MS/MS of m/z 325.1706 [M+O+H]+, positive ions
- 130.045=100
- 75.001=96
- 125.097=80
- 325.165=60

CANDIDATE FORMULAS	C13H29N2O2PS (-1.1 ppm), C20H21FN2 (-1.5 ppm), C15H24N4OS (+4.3 ppm), C17H22F2N2O (-5.2 ppm); 23 CHNOPSFCl formulas within 10 ppm
FORMULA	C15H24N4OS
SMILES	CCc1nsc(N2CCNC(=O)C2CC2CCCCC2)n1
NAME	3-(cyclohexylmethyl)-4-(3-ethyl-1,2,4-thiadiazol-5-yl)piperazin-2-one
INSTRUMENT	Bruker timsTOF Pro 2
COLLISION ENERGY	20/40/60 eV combined
CCS	184.8
